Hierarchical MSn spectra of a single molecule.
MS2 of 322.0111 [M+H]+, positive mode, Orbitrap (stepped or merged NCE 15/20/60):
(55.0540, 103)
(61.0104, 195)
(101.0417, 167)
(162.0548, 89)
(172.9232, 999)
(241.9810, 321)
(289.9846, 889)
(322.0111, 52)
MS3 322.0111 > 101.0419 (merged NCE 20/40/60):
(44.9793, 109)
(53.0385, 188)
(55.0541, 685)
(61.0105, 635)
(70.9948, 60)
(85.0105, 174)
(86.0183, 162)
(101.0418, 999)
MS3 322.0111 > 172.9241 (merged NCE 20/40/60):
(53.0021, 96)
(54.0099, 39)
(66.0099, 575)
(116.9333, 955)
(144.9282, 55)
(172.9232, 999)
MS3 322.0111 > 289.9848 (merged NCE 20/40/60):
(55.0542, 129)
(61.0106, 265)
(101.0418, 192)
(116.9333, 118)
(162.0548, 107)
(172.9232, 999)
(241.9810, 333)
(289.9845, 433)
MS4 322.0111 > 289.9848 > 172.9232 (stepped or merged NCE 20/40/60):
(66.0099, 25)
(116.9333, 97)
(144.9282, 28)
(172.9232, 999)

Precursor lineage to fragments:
C11H17BrNO3S+ -(C6H8BrNO3)-> C5H9S+
C11H17BrNO3S+ -(C6H15NOS)-> C5H2BrO2+
C11H17BrNO3S+ -(CH4O)-> C10H13BrNO2S+ -(C5H11NS)-> C5H2BrO2+
Formula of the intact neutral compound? C11H16BrNO3S
Elucidated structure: COC(CCSC)CNC(=O)c1ccc(Br)o1
